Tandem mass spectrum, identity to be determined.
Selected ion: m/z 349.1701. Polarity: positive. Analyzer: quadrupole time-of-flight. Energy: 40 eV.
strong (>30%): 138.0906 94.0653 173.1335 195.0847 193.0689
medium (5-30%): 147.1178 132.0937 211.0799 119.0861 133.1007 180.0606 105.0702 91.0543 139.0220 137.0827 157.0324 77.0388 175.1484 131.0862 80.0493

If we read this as [M+H]+, the neutral should be 349.1701 - 1.0073 = 348.1628 Da.
Taking C17H24N4O2S from the 55 candidates at 10 ppm (+2.4 ppm error, RDBE 8).
MS2 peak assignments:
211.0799 C11H15O2S+, loss of C6H10N4
195.0847 C11H15OS+, loss of C6H10N4O
193.0689 C11H13OS+, loss of C6H12N4O
147.1178 C11H15+, loss of C6H10N4O2S
132.0937 C10H12+, loss of C7H13N4O2S
In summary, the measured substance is Cc1ccc(C(C)(C)C)cc1S(=O)(=O)C(C)c1nnnn1C1CC1, of composition C17H24N4O2S.
